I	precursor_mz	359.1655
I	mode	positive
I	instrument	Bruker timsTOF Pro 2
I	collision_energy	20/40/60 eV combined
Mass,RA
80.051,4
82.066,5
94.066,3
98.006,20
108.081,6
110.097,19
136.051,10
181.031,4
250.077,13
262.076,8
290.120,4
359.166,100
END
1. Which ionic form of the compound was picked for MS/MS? [M+H]+
2. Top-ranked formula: C17H22N6OS
3. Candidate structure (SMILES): C=CCn1cc(C(=O)N(Cc2nccs2)C2CC23CCNCC3)nn1
